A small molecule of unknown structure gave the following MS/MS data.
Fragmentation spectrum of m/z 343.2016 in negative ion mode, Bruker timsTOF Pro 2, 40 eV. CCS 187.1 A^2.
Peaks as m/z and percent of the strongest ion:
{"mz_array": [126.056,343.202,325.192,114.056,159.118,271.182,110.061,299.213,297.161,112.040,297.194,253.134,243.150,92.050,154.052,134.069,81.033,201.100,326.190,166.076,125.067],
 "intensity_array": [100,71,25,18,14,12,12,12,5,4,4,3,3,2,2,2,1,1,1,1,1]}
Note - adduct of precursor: [M-H]-
Formula: C20H28N2O3
Q: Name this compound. (2R)-1-({[(1-phenylcyclohexyl)methyl]carbamoyl}methyl)pyrrolidine-2-carboxylic acid
Best-matching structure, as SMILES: O=C(CN1CCCC1C(=O)O)NCC1(c2ccccc2)CCCCC1
